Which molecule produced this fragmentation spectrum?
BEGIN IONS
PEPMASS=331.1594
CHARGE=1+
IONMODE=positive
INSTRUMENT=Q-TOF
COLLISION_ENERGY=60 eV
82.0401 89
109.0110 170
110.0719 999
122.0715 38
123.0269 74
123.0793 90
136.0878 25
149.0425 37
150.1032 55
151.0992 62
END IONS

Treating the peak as [M+H]+ leaves a neutral of 331.1594 - 1.0073 = 330.1521 Da.
45 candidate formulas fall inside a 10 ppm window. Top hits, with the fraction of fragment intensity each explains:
C17H22N4OS +2.1 ppm, 100%
C14H20F2N4O3 +5.4 ppm, 100%
C13H22N4O6 -5.5 ppm, 100%
C10H19FN10S +6.8 ppm, 100%
C14H26N4OS2 -8.1 ppm, 100%
Tied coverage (C17H22N4OS / C13H22N4O6). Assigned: C17H22N4OS | +2.1 ppm | RDBE 9
Top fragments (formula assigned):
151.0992 C7H11N4+, loss of C10H12OS
149.0425 C9H9S+, loss of C8H14N4O
123.0269 C7H7S+, loss of C10H16N4O
122.0715 C6H8N3+, loss of C11H15NOS
110.0719 C5H8N3+, loss of C12H15NOS
109.0110 C6H5S+, loss of C11H18N4O
82.0401 C3H4N3+, loss of C14H19NOS
These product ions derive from CCC(Sc1ccccc1)C(=O)N(C)Cc1nnc2n1CCC2, molecular formula C17H22N4OS.
